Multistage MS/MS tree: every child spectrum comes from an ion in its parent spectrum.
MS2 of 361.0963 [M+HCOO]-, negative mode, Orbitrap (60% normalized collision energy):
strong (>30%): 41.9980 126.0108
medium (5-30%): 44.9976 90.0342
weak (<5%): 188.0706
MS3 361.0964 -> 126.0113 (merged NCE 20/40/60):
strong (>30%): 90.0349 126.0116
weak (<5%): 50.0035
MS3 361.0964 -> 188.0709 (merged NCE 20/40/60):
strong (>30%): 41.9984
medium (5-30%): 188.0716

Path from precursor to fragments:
C18H18ClN2O4- -(C12H13NO4)-> C6H5ClN-
C18H18ClN2O4- -(C7H8ClNO2)-> C11H10NO2-
{"formula": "C17H17ClN2O2", "smiles": "O=C(NCC1(O)CCc2ccccc21)Nc1ccccc1Cl"}
